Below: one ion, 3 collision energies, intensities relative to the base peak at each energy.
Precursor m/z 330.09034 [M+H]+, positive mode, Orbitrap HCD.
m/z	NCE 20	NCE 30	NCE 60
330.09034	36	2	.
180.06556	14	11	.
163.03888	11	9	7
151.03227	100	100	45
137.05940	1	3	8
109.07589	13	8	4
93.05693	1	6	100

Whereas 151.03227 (C7H7N2S+) is the most intense fragment under gentle conditions, 93.05693 (C6H7N+) prevails under harsh ones.
What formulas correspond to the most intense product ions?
180.06556 C9H10NO3+, 163.03888 C9H7O3+, 151.03227 C7H7N2S+, 109.07589 C6H9N2+, 93.05693 C6H7N+
Formula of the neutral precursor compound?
C16H15N3O3S
Compound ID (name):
N-(2,3-dihydro-1,4-benzodioxin-6-ylcarbonyl)-N'-(3-pyridinylmethyl)thiourea
Predicted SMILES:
c1ccncc1CNC(=S)NC(=O)c1ccc2c(c1)OCCO2
